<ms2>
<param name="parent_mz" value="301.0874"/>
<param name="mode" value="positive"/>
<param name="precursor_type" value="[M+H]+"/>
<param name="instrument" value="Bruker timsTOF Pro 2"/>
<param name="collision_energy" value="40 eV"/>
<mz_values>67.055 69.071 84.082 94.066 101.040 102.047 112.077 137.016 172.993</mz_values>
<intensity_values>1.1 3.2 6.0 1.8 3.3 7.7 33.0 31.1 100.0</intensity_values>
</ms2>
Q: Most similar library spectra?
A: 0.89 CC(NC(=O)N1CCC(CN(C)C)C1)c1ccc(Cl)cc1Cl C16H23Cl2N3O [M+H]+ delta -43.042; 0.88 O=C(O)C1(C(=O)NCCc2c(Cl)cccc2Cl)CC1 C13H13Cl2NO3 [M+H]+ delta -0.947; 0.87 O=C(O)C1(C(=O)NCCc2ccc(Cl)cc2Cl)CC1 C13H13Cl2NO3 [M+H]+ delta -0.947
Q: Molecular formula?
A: C14H18Cl2N2O
Q: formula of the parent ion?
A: C14H19Cl2N2O+
Q: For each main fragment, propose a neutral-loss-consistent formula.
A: 172.993 C8H7Cl2+; 137.016 C8H6Cl+; 112.077 C6H10NO+; 102.047 C8H6+; 101.040 C8H5+; 84.082 C5H10N+; 69.071 C5H9+
Q: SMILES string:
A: CC(NC(=O)C1CCC(N)C1)c1cccc(Cl)c1Cl
Q: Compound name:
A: 3-amino-N-[1-(2,3-dichlorophenyl)ethyl]cyclopentane-1-carboxamide
